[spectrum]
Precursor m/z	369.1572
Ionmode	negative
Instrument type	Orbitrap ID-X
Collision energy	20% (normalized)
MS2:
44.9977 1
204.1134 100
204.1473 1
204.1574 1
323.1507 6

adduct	[M+HCOO]-
neutral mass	324.1586
precursor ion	C19H21N4O4-
neutral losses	CH2O2 (formic acid from the adduct) to 323.1507
formula	C18H20N4O2
rdbe	11
name	1,4-Piperazinedicarboxanilide
smiles	O=C(Nc1ccccc1)N1CCN(C(=O)Nc2ccccc2)CC1
